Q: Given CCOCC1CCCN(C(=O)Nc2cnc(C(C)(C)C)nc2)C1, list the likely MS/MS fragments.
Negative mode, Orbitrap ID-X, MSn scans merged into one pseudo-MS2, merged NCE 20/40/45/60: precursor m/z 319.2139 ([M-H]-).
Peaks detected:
strong (>30%): 176.083 319.214
medium (5-30%): 41.998 150.104 160.052 161.059
weak (<5%): 133.028 134.073
